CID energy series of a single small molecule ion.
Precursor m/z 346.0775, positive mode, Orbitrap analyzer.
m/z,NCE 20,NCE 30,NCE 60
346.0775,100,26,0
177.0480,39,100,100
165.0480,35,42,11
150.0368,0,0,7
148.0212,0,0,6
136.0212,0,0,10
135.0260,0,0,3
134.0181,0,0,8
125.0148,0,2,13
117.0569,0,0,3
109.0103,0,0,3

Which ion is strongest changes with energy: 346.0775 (C17H17ClN3OS+) at the low end, 177.0480 (C9H9N2S+) at the high end.
{"adduct": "[M+H]+", "fragments": "177.0480 C9H9N2S+; 165.0480 C8H9N2S+; 125.0148 C7H6Cl+", "formula": "C17H16ClN3OS", "smiles": "Cn1nc(-c2cccs2)cc1CNC(=O)Cc1ccccc1Cl"}
